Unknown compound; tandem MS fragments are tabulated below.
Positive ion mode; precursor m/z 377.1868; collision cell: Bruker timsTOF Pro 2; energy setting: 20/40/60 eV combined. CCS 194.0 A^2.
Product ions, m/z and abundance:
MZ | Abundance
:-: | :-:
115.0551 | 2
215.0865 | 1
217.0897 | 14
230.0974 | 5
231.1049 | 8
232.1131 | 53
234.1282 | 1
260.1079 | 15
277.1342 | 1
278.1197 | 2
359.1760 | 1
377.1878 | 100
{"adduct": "[M+H]+", "formula": "C23H24N2O3", "smiles": "Cc1nc2ccccc2c(-c2ccccc2)c1CC(=O)NC1CCOCC1O"}
